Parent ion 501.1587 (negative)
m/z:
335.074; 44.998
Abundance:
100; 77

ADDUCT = [M+HCOO]-
FORMULA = C25H28O6S
FRAGMENTS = 335.074 C20H15O3S-
GROUPS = alcohol, methoxy, benzene ring, thiophene
SMILES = COC1(c2ccc(C)c(Cc3ccc(-c4ccccc4)s3)c2)OC(CO)C(O)C(O)C1O
INSTRUMENT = Orbitrap ID-X
COLLISION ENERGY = NCE 20%
